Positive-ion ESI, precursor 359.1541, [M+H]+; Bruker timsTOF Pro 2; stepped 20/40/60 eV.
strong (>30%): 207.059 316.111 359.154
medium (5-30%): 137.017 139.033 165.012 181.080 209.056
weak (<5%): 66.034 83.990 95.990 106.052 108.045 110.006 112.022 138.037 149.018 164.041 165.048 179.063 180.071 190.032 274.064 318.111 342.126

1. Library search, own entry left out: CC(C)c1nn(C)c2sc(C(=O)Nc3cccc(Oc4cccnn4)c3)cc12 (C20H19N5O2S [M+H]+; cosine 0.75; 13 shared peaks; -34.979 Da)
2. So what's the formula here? C18H22N4O2S
3. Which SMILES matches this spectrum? CC(C)c1nn(C)c2sc(C(=O)Nc3ccc(OCCN)cc3)cc12
